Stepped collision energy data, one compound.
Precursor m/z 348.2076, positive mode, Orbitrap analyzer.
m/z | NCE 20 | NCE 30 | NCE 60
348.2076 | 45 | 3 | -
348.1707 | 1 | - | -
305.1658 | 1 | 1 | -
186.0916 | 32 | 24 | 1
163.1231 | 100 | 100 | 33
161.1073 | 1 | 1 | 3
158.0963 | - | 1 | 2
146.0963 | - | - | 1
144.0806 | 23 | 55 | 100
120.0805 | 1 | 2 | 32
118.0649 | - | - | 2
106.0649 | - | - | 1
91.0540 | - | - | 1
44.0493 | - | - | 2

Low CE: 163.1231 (C10H15N2+) most intense. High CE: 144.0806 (C10H10N+) most intense.
How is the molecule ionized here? [M+H]+
Product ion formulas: 186.0916 C12H12NO+; 163.1231 C10H15N2+; 144.0806 C10H10N+; 120.0805 C8H10N+
Neutral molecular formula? C22H25N3O
Name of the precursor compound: 3-(1-METHYL-1H-INDOL-5-YL)-1-(4-PHENYLPIPERAZIN-1-YL)PROPAN-1-ONE
What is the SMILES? Cn1ccc2cc(CCC(=O)N3CCN(c4ccccc4)CC3)ccc21
